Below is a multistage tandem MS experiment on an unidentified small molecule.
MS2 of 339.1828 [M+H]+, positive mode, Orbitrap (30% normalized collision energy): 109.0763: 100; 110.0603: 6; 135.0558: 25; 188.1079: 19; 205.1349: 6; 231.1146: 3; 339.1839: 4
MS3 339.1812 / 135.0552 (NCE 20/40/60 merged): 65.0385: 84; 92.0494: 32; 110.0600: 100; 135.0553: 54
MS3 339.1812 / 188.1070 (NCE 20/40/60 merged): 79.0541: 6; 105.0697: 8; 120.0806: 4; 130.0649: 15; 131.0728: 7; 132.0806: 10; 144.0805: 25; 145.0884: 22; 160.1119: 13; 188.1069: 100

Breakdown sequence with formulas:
C19H23N4O2+, minus C12H16N2O gives C7H7N2O+
C19H23N4O2+, minus C7H9N3O gives C12H14NO+
1. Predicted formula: C19H22N4O2
2. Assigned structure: Cc1ccc(N2CC(NC(=O)NCc3ccccn3)CC2=O)cc1C
